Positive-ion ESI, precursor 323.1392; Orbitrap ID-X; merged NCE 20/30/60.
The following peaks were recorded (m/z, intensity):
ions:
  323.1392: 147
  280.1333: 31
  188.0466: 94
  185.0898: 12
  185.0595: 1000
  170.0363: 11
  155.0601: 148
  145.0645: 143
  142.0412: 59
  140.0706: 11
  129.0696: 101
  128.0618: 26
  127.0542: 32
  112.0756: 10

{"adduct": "[M+H]+", "neutral_mass": "322.1317", "precursor_ion": "C19H19N2O3+", "fragments": "185.0595 C12H9O2+, 145.0645 C10H9O+, 129.0696 C10H9+", "formula": "C19H18N2O3", "rdbe": "12", "groups": "amide; methoxy; benzene ring", "smiles": "COc1cc2ccccc2cc1C(=O)Nc1onc2c1CCCC2"}
